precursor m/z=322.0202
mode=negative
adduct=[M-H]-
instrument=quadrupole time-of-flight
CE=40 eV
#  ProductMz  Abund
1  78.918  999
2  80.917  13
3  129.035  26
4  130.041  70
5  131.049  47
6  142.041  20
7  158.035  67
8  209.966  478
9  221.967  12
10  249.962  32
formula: C13H14BrN3O2
smiles: O(CC(=O)Nc1ncc2[nH]ccc2c1Br)CC1CC1
